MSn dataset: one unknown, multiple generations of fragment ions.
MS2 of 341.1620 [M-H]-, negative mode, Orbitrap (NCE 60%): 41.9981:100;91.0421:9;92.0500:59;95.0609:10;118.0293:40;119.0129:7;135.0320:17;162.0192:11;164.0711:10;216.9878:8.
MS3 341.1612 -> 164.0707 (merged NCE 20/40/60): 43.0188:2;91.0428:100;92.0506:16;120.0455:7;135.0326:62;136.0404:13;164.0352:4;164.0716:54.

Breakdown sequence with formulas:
C18H21N4O3- -(C9H11N3O)-> C9H10NO2-
{"formula": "C18H22N4O3", "smiles": "CCOC(=O)c1ccc(NC(=O)N2CCC(c3cnn(C)c3)C2)cc1"}
